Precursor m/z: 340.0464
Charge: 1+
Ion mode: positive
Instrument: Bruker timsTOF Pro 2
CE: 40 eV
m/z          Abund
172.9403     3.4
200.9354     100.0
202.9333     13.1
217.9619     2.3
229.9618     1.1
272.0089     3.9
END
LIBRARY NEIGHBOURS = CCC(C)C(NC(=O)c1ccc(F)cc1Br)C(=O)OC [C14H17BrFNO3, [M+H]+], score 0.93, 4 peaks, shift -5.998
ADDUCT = [M+H]+
FORMULA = C14H15BrFN3O
RDBE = 8
SMILES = CC(CNC(=O)c1cc(F)ccc1Br)Cn1ccnc1
